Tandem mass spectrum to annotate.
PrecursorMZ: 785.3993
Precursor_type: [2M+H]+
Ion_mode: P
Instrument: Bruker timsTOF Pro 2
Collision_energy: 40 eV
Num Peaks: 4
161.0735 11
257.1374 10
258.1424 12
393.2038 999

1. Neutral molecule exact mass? 392.1961
2. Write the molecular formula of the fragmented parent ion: C42H49N12O4+
3. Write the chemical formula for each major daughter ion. 393.2038 C21H25N6O2+
4. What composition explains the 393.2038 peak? C21H25N6O2+
5. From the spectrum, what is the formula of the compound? C21H24N6O2
6. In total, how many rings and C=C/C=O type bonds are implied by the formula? 13
7. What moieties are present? amide, pyridine, piperidine, pyrimidine
8. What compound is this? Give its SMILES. c1nc(N2CCC(C3(NC(=O)c4ncccc4C)CC3)CC2)c2c(C)noc2n1
9. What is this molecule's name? 3-methyl-N-[1-(1-{3-methyl-[1,2]oxazolo[5,4-d]pyrimidin-4-yl}piperidin-4-yl)cyclopropyl]pyridine-2-carboxamide
